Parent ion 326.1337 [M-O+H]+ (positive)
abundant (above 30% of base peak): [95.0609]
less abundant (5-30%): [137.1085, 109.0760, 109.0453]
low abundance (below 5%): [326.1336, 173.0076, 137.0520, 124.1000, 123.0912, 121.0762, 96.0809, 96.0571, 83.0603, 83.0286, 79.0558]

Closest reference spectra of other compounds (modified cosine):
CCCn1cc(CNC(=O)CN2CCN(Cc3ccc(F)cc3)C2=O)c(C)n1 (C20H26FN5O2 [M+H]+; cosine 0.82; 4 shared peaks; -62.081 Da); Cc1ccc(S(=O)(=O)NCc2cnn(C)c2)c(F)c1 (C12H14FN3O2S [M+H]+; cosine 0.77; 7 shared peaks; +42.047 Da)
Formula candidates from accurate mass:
C15H20FN3O3S (+1.2 ppm), C10H21ClFN7OS (+3.7 ppm), C10H18F3N7OS (-9.5 ppm); 62 CHNOPSFCl formulas within 10 ppm
Anyone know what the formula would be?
C15H20FN3O3S
Tentative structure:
Cc1cccc(F)c1S(=O)(=O)NCC(CO)Cc1cnn(C)c1
Instrument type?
Bruker timsTOF Pro 2
Energy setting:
40 eV
Collision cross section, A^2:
172.6
